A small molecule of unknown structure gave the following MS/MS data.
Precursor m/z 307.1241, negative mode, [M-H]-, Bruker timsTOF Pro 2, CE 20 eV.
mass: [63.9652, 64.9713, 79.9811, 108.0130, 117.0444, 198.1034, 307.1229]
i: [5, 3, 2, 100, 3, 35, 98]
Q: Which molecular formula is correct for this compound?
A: C14H20N4O2S
Q: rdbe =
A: 7
Q: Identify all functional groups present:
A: tertiary amine; sulfonamide; benzene ring; pyrrolidine; pyrazole
Q: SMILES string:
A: c1ccc2cn[nH]c2c1CN1CCC(S(=O)(=O)NCC)C1
